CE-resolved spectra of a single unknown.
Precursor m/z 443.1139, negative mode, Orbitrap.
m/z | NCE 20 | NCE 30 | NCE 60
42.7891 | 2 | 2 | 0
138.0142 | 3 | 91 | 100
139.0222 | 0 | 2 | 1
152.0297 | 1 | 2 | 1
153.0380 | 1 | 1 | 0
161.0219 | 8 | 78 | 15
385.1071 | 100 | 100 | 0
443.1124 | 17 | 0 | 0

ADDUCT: [M-H]-
FRAGMENTS: 161.0219 C7H4F3O-, 138.0142 C7H6OS-
FORMULA: C21H23F3O5S
SMILES: CCOC(COc1ccc(C(F)(F)F)cc1)CSc1ccc(OCC(=O)O)c(C)c1
NAME: Seladelpar
